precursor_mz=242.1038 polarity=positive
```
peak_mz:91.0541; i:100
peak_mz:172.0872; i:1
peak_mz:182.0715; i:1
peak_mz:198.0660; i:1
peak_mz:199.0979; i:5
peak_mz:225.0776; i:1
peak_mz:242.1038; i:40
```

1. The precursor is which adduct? [M+H]+
2. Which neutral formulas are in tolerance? C12H11N5O (+0.7 ppm), C12H19NS2 (+2.6 ppm), C9H12FN5O2 (-4.1 ppm); 5 CHNOPSFCl formulas within 5 ppm
3. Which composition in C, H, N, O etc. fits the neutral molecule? C12H11N5O
4. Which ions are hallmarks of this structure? 91.0541 = benzyl/tropylium
5. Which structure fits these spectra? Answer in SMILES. Nc1nc(OCc2ccccc2)c2[nH]cnc2n1
6. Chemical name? o6-benzylguanine
7. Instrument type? Orbitrap ID-X
8. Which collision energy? NCE 20
